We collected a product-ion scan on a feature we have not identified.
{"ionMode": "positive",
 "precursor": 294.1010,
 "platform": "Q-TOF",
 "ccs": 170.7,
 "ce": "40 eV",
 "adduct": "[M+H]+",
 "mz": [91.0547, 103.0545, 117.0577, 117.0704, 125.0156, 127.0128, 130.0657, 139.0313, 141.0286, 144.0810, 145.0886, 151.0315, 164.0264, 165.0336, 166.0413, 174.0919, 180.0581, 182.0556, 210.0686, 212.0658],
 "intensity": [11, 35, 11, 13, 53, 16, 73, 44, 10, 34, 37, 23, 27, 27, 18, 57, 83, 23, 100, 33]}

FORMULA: C14H16ClN3O2
SMILES: Cc1nnc(CN2CCOC(c3ccc(Cl)cc3)C2)o1
